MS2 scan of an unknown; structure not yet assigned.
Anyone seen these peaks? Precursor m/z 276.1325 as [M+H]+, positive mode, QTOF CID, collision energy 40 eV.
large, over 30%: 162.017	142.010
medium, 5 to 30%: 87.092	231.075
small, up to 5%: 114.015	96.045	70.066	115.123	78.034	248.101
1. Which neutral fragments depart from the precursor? C2H7N (dimethylamine or ethylamine) to 231.075
2. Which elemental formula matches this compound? C12H16F3N3O
3. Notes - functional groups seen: amide, tertiary amine, pyrrolidine, trifluoromethyl
4. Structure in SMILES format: CN(C)C1CCN(C(=O)c2c[nH]c(C(F)(F)F)c2)C1
